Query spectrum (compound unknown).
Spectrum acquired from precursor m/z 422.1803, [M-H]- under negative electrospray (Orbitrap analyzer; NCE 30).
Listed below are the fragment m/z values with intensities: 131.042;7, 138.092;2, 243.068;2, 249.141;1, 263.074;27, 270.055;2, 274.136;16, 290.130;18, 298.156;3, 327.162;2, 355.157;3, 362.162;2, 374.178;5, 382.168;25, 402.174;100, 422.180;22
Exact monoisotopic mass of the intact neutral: 423.1882
What's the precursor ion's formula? C20H23F3N5O2-
What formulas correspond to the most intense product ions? 402.174 C20H22F2N5O2-; 382.168 C20H21FN5O2-; 290.130 C15H17FN3O2-; 274.136 C15H17FN3O-; 131.042 C5H5F2N2-
Give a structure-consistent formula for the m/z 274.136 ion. C15H17FN3O-
Formula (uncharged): C20H24F3N5O2
Substructures: amide; tertiary amine; benzene ring; piperidine; pyrazole; aryl fluoride
Compound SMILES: FC(F)c1c(C(=O)Nc2cc(NC(=O)CN3CCCCC3C)ccc2F)cnn1C
